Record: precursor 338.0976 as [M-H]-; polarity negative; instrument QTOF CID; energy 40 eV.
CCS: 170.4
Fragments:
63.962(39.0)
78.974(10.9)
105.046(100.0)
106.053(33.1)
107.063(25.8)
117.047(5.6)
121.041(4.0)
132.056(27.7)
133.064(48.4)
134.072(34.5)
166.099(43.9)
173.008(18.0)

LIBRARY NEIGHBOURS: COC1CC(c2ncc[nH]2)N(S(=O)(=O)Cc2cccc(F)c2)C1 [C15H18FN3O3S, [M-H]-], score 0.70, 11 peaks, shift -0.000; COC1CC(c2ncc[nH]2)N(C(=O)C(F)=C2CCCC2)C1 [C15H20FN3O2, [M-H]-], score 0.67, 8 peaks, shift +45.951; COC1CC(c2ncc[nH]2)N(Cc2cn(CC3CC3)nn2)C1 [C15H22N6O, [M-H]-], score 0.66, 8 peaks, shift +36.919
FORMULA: C15H18FN3O3S
SMILES: COC1CC(c2ncc[nH]2)N(S(=O)(=O)Cc2ccc(F)cc2)C1
NAME: 2-[(2S,4R)-1-[(4-fluorophenyl)methanesulfonyl]-4-methoxypyrrolidin-2-yl]-1H-imidazole
